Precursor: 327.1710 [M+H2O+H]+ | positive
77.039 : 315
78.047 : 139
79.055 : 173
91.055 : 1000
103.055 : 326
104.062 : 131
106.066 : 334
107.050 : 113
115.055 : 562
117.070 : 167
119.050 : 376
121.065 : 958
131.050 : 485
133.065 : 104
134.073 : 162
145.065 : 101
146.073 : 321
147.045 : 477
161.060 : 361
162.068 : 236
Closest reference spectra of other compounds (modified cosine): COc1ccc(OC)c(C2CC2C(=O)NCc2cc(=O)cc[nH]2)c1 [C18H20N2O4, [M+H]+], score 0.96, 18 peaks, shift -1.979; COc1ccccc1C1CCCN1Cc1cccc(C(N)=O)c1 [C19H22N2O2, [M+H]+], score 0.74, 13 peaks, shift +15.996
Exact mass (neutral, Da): 308.1525
Proposed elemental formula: C19H20N2O2
Peak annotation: 121.065 C8H9O+, 119.050 C8H7O+, 106.066 C7H8N+, 103.055 C8H7+, 91.055 C7H7+
Proposed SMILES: O=C(CNc1cccc(-c2ccc3c(c2)CCO3)c1)NC1CC1
What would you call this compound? N-cyclopropyl-2-{[3-(2,3-dihydro-1-benzofuran-5-yl)phenyl]amino}acetamide
Instrument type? Bruker timsTOF Pro 2
Collision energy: 60 eV
Collision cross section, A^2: 182.2
